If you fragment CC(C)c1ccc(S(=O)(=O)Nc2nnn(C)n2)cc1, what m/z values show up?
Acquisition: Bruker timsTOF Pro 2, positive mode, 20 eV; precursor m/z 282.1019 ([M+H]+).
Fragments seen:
tall, over 30%	167.0529 / 282.1026
medium, 5 to 30%	119.0861 / 240.0556
short, up to 5%	91.0548 / 125.0062 / 147.0923 / 183.0480
